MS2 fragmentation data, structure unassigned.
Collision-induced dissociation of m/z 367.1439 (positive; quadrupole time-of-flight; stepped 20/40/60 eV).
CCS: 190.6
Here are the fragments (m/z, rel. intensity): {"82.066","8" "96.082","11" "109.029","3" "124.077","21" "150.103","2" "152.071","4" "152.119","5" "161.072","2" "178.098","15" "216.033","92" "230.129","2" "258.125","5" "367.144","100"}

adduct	[M+H]+
formula	C16H22N4O4S
smiles	Cc1oc(S(=O)(=O)N(C)C)cc1C(=O)N1CCCC(c2ccn[nH]2)C1
